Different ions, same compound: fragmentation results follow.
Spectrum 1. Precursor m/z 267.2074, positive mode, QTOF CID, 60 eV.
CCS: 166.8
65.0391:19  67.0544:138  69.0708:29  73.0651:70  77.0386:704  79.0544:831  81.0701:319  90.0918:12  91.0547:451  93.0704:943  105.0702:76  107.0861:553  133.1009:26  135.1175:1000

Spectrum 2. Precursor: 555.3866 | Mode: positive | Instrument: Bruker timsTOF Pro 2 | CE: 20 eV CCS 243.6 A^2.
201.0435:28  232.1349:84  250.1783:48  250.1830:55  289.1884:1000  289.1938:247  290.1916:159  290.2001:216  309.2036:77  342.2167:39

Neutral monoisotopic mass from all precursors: 266.2001 from 267.2074 as [M+H]+; 266.1987 from 555.3866 as [2M+Na]+.
Question: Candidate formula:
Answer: C15H26N2O2
Question: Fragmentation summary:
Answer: from the [2M+Na]+ precursor, 289.1884 C15H26N2NaO2+, 232.1349 C14H18NO2+
Question: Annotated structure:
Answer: CC(C)(CO)NC(=O)NC12CC3CC(CC(C3)C1)C2
